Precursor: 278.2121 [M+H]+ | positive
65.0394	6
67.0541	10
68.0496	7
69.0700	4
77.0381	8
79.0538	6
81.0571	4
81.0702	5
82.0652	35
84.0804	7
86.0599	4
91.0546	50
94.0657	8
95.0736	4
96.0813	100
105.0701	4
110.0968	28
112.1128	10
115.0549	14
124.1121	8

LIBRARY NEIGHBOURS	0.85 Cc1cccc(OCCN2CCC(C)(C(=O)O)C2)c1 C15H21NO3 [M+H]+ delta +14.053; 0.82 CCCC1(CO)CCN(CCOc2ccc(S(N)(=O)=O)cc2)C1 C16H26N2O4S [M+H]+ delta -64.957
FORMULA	C17H27NO2
DIAGNOSTIC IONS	77.0381 = phenyl
SMILES	CCCC1(CO)CCN(CCOc2cccc(C)c2)C1
INSTRUMENT	Bruker timsTOF Pro 2
COLLISION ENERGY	60 eV
CCS	171.3
